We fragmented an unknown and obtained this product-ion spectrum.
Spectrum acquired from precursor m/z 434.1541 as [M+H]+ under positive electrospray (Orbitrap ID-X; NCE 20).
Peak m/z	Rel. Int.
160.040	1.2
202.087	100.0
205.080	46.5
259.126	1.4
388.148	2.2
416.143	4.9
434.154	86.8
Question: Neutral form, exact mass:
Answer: 433.1460
Question: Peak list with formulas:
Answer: 416.143 C24H22N3O2S+; 205.080 C11H13N2S+; 202.087 C12H12NO2+
Question: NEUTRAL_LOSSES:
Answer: H2O (water) to 416.143
Question: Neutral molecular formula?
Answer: C24H23N3O3S
Question: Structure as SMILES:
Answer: Cc1ccc(-c2nc(NC(=O)C(C(C)C)N3C(=O)c4ccccc4C3=O)sc2C)cc1
